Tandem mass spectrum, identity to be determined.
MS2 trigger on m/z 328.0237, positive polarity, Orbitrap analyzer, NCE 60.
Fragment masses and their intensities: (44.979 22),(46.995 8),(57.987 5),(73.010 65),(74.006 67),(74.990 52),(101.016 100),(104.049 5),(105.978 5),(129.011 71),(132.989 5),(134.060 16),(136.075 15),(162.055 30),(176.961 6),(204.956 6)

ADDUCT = [M+H]+
FORMULA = C12H13N3O2S3
SMILES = s1c(SC)nnc1SCC(=O)Nc1ccc(OC)cc1
